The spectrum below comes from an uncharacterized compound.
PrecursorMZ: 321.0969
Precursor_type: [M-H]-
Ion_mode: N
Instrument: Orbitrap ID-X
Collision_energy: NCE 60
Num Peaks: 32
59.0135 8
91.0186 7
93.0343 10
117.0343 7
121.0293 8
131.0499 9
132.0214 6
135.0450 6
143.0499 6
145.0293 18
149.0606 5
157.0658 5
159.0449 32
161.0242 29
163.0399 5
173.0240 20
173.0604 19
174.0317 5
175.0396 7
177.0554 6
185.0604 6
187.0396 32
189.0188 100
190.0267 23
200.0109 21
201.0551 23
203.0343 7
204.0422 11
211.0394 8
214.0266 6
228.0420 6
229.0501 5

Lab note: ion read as [M-H]-, so M = 321.0969 + 1.0073 = 322.1042 Da.
My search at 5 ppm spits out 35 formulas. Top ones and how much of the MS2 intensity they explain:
C8H21F2N4O3PS +0.5 ppm, 69%
C9H15FN6O6 +1.4 ppm, 89%
C7H17F3N6O3S +2.1 ppm, 93%
C16H18O7 -3.3 ppm, 98%
C12H14N6O5 +5.0 ppm, 96%
The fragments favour C16H18O7 (-3.3 ppm; RDBE 8).
Major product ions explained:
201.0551 C12H9O3-, loss of C4H8O4
200.0109 C11H4O4-, loss of C5H13O3
190.0267 C10H6O4-, loss of C6H11O3
189.0188 C10H5O4-, loss of C6H12O3
187.0396 C11H7O3-, loss of C5H10O4
161.0242 C9H5O3-, loss of C7H12O4
159.0449 C10H7O2-, loss of C6H10O5
Class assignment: Naphthopyranones
Known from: Streptomyces hebeiensis
It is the C16H18O7 compound drawn as CC1OC(CCO)CC2(O)C(=O)c3cccc(O)c3C(=O)C12O.
